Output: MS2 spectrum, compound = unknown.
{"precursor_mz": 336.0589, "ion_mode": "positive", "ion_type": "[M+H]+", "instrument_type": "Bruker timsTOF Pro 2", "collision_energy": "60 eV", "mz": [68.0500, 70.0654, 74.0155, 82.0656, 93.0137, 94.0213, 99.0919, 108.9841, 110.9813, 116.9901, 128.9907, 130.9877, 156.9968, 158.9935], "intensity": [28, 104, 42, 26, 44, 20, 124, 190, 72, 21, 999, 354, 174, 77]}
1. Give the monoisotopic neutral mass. 335.0507
2. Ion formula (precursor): C12H16ClFN3O3S+
3. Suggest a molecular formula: C12H15ClFN3O3S
4. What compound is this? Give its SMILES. NC(=O)N1CCCN(S(=O)(=O)c2cc(F)ccc2Cl)CC1
